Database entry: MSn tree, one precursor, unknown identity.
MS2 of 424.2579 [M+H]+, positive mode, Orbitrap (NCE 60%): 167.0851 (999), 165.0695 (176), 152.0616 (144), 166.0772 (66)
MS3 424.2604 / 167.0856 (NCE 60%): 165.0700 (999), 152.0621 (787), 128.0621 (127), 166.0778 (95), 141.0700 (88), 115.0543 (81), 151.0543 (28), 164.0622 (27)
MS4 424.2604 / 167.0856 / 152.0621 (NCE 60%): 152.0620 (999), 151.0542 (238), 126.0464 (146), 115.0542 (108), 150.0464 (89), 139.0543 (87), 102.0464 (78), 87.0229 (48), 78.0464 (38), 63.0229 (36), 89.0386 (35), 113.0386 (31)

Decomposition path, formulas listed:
C25H34N3O3+, minus C12H23N3O3 gives C13H11+, minus CH3 gives C12H8+
{"formula": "C25H33N3O3", "smiles": "CCC(C)C(NC(=O)N1CCN(C(c2ccccc2)c2ccccc2)CC1)C(=O)OC"}
